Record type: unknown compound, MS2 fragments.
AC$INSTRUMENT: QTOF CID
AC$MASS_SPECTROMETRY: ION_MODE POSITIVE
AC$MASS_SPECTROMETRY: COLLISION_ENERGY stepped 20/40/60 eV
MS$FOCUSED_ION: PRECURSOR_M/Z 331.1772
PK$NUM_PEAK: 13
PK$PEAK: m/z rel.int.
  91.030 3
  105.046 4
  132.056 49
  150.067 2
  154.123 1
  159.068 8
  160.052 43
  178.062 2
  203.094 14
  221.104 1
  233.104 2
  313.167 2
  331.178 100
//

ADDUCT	[M+H]+
FORMULA	C17H22N4O3
SMILES	Cn1cnc2c(C(=O)N3CCOCC4(CCOCC4)C3)ccnc21
